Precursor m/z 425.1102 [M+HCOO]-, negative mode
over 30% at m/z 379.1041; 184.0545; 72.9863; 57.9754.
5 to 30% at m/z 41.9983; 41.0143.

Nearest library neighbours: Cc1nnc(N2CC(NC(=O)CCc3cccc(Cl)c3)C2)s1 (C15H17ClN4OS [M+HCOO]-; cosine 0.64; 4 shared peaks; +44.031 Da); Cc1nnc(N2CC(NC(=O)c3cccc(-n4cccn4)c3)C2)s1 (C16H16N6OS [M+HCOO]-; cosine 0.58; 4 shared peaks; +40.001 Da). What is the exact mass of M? 380.1119. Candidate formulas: C17H18F2N4O2S (+0.4 ppm), C12H19ClF2N8S (+2.6 ppm), C11H21Cl2F3N6O (+3.7 ppm); 71 CHNOPSFCl formulas within 5 ppm. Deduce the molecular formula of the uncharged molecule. C17H18F2N4O2S. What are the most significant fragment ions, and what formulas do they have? 379.1041 C17H17F2N4O2S-; 184.0545 C7H10N3OS-; 41.9983 CNO-. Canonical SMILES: O=C(Nc1nnc(C2CCOCC2)s1)NC1CC1c1c(F)cccc1F. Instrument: Orbitrap ID-X, MSn scans merged into one pseudo-MS2. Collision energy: stepped or merged NCE 15/20/40/60.
